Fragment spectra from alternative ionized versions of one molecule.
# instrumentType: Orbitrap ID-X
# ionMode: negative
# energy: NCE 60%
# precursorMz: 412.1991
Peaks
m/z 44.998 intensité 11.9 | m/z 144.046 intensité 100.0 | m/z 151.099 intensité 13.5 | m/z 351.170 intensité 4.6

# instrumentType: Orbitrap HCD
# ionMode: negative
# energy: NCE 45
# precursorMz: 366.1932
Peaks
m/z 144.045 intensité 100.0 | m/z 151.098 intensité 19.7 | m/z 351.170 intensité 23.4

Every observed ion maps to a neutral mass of 367.2009 from 412.1991 as [M+HCOO]-; 367.2005 from 366.1932 as [M-H]-.
Formula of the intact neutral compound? C20H25N5O2
Assign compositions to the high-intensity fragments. from the [M+HCOO]- precursor, 151.099 C7H11N4-, 144.046 C9H6NO-
Best-matching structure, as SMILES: CCn1cnnc1C1CCN(C(=O)Cc2c[nH]c3ccc(OC)cc23)CC1
